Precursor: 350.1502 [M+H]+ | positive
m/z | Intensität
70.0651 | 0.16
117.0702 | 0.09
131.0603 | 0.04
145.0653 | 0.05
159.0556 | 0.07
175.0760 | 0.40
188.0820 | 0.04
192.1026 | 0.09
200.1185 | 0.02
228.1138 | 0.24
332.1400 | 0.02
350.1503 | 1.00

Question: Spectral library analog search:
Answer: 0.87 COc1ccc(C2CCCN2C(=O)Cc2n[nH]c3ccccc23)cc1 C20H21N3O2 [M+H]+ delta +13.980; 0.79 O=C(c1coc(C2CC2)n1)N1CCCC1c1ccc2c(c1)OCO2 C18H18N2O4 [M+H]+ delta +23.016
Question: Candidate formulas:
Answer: C20H19N3O3 (+0.8 ppm), C10H20FN9O2S (-4.4 ppm), C20H19F4N (-7.0 ppm); 65 CHNOPSFCl formulas within 10 ppm
Question: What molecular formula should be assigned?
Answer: C20H19N3O3
Question: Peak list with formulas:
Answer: 228.1138 C13H14N3O+; 192.1026 C11H14NO2+; 175.0760 C11H11O2+; 117.0702 C9H9+; 70.0651 C4H8N+
Question: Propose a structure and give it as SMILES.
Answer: O=C(Cc1n[nH]c2ccccc12)N1CCCC1c1ccc2c(c1)OCO2
Question: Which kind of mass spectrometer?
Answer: Bruker timsTOF Pro 2
Question: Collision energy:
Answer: 20 eV
Question: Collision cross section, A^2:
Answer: 180.5
